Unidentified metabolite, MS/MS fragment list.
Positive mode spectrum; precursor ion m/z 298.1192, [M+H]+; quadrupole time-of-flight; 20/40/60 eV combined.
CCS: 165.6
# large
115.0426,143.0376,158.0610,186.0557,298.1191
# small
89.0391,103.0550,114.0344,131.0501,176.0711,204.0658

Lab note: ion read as [M+H]+, so M = 298.1192 - 1.0073 = 297.1119 Da.
32 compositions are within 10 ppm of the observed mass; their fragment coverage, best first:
C16H15N3O3 +2.0 ppm, 100%
C11H16ClN7O +4.8 ppm, 100%
C10H16N7O2P +5.4 ppm, 100%
Fragment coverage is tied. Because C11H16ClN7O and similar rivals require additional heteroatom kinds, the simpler C16H15N3O3 is chosen (+2.0 ppm; RDBE 11).
Product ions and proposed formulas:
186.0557 C11H8NO2+, loss of C5H8N2O
158.0610 C10H8NO+, loss of C6H8N2O2
143.0376 C9H5NO+, loss of C7H11N2O2
115.0426 C8H5N+, loss of C8H11N2O3
Conclusion: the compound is COc1nc(C(=O)N2CC(O)(CC#N)C2)cc2ccccc12, formula C16H15N3O3.
